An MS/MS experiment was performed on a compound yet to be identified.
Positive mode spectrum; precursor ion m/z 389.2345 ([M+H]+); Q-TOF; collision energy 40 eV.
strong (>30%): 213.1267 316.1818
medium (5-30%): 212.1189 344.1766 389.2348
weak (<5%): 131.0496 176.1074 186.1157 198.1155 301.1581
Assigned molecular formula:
C24H28N4O
SMILES:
CC(Nc1ccc(-c2cn3c(n2)CCCC3)cc1)c1ccc(C(=O)N(C)C)cc1
